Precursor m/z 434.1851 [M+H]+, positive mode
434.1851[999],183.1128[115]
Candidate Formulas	C20H27N5O4S (-1.3 ppm), C16H30ClF2N3O6 (-3.0 ppm), C15H30F3N5O2S2 (-3.4 ppm); 77 CHNOPSFCl formulas within 5 ppm
Formula	C20H27N5O4S
Precursor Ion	C20H28N5O4S+
Smiles	NC(=O)C1CCN(C(=O)CCn2cnc3cc(S(=O)(=O)N4CCCC4)ccc32)CC1
Name	1-{3-[5-(PYRROLIDINE-1-SULFONYL)-1H-1,3-BENZODIAZOL-1-YL]PROPANOYL}PIPERIDINE-4-CARBOXAMIDE
Instrument	Orbitrap ID-X
Collision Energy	NCE 20
